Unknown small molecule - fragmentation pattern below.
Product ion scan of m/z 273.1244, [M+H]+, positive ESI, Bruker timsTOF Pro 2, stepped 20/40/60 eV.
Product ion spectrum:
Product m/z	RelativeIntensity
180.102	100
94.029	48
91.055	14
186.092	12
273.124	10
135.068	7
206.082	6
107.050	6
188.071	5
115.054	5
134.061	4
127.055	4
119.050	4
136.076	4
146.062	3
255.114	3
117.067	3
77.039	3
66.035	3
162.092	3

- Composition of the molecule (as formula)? C15H16N2O3
- Proposed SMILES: O=C(c1ccc[nH]1)N1CCOC(c2cccc(O)c2)C1
